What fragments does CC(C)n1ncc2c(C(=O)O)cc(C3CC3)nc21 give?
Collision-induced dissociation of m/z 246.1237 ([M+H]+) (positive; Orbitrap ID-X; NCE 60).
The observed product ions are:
(77.0382,44), (79.0539,41), (91.0539,60), (93.0695,31), (95.0488,67), (103.0539,32), (104.0491,29), (105.0444,35), (120.0441,28), (120.0552,29) [C6H6N3+], (120.0804,57), (131.0600,35), (148.0753,58), (158.0709,39) [C9H8N3+], (204.0765,100) [C10H10N3O2+]
